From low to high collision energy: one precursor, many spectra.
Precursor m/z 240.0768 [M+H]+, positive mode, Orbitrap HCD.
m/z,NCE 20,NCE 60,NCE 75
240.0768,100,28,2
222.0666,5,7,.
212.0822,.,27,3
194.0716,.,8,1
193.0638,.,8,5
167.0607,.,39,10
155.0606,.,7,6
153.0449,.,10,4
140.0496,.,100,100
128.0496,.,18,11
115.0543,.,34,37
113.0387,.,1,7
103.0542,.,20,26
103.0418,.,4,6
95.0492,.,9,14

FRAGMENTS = 212.0822 C12H10N3O+
FORMULA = C13H9N3O2
SMILES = c1cccc(-c2ccnc3c(C(=O)O)cnn23)c1
